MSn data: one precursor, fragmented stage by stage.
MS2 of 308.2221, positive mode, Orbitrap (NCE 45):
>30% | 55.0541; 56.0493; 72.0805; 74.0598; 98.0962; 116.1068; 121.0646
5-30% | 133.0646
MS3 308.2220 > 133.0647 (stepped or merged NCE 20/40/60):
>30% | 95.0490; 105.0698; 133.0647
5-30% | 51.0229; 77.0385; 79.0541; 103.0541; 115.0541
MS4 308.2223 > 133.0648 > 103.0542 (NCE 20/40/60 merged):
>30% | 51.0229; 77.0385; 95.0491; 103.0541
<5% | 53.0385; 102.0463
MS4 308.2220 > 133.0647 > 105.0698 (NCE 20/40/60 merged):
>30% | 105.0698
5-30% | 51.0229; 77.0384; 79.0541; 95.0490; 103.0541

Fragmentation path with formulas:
C18H30NO3+ -(C9H21NO2)-> C9H9O+ -(CH2O)-> C8H7+
C18H30NO3+ -(C9H21NO2)-> C9H9O+ -(CO)-> C8H9+
The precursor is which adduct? [M+H]+. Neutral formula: C18H29NO3. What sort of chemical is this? Benzenoids > Phenols > Tyrosols and derivatives. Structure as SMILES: CC(C)NCC(O)COc1ccc(CCOCC2CC2)cc1. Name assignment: Levobetaxolol.
